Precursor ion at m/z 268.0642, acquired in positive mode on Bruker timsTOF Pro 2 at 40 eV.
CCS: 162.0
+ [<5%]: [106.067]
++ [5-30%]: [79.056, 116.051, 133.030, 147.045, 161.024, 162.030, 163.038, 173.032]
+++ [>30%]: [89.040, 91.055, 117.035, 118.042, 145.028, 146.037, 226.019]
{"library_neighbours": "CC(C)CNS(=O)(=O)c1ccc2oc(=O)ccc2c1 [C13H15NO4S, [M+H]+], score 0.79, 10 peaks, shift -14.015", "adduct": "[M+H]+", "formula": "C12H13NO4S", "fragments": "146.037 C9H6O2+; 145.028 C9H5O2+; 117.035 C8H5O+", "smiles": "O=S(=O)(NC(C)C)c1ccc2oc(=O)ccc2c1"}
